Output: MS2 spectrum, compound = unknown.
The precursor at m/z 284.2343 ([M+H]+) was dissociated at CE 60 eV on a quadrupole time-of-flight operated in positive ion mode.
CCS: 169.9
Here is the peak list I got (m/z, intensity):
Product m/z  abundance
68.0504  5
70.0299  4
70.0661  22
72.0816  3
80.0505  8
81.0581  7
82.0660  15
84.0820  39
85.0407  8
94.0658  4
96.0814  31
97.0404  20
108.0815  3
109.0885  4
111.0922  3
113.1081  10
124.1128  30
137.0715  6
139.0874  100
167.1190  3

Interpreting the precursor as [M+H]+ gives M = 284.2343 - 1.0073, i.e. 283.2270 Da.
10 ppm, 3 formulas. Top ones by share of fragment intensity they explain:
C15H29N3O2 +3.7 ppm, 70%
C10H27F2N7 -9.1 ppm, 1%
C8H26FN9O +9.1 ppm, 2%
Highest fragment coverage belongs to C15H29N3O2, which deviates by +3.7 ppm and has RDBE 3.
Identify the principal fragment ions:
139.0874 C7H11N2O+, loss of C8H19NO
124.1128 C8H14N+, loss of C7H16N2O2
97.0404 C4H5N2O+, loss of C11H25NO
96.0814 C6H10N+, loss of C9H20N2O2
84.0820 C5H10N+, loss of C10H20N2O2
82.0660 C5H8N+, loss of C10H22N2O2
70.0661 C4H8N+, loss of C11H22N2O2; pyrrolinium (proline/pyrrolidine immonium)
Substructures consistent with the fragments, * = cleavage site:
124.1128 *CCC(C*)N1CCCC1
82.0660 *C(*)N1CCCC1
70.0661 *N1CCCC1
Identified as COC(CNC(=O)N1CCC(N2CCCC2)C1)C(C)C (molecular formula C15H29N3O2).
